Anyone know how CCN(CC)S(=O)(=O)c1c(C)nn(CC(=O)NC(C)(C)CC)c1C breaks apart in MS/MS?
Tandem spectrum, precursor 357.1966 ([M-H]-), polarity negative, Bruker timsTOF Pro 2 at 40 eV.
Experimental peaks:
-----
94.055 ... 3 <C5H6N2->
107.062 ... 5 <C6H7N2->
108.070 ... 38 <C6H8N2->
109.078 ... 43 <C6H9N2->
158.018 ... 9
172.031 ... 100 <C6H8N2O2S->
173.038 ... 70 <C6H9N2O2S->
216.080 ... 15 <C8H14N3O2S->
216.084 ... 4
230.092 ... 4
230.097 ... 6 <C9H16N3O2S->
-----
Collision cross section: 184.3
